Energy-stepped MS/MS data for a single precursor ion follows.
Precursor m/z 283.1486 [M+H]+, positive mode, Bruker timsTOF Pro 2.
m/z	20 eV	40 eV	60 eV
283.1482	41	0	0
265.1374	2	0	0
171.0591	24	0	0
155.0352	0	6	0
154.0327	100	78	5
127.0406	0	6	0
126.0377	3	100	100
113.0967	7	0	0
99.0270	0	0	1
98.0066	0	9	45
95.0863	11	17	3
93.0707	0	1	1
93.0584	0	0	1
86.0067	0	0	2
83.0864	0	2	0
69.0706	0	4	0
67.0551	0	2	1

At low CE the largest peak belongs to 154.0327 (C7H8NOS+); by high CE, 126.0377 (C6H8NS+) is largest.
Fragments	171.0591 C7H11N2OS+, 154.0327 C7H8NOS+, 126.0377 C6H8NS+, 98.0066 C4H4NS+, 95.0863 C7H11+
Formula	C14H22N2O2S
Smiles	C(CCC(=O)NC1CCOC(C)(C)C1)c1nccs1
